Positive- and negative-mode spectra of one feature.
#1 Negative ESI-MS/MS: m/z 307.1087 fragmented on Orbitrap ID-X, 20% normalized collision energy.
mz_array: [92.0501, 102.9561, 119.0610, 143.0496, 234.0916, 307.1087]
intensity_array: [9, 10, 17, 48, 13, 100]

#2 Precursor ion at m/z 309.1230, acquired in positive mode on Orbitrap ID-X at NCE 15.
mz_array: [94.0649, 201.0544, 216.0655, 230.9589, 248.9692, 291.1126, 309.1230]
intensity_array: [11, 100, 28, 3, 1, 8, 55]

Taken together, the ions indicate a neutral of 308.1160 from 307.1087 as [M-H]-, 308.1157 from 309.1230 as [M+H]+.
Q: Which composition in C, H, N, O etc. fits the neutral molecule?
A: C18H16N2O3
Q: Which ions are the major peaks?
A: from the [M-H]- precursor, 143.0496 C10H7O-; 119.0610 C7H7N2-; 92.0501 C6H6N-
Q: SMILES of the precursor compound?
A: O=C(O)c1cccc(-c2ccc(CNCc3cccnc3)o2)c1
